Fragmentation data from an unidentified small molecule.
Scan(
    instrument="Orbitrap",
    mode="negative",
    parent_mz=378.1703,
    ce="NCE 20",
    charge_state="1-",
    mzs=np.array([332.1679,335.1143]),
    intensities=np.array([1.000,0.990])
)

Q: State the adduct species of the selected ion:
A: [M+Cl]-
Q: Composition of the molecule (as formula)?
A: C18H25N5O2
Q: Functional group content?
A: tertiary amine, urea, benzene ring, piperidine
Q: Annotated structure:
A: Cc1nc(-c2cccc(NC(=O)NCCC3CCN(C)CC3)c2)no1
